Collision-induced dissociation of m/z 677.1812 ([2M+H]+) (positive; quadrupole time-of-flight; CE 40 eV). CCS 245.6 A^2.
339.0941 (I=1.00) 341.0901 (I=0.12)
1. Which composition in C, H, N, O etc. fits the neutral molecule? C14H18N4O2S2
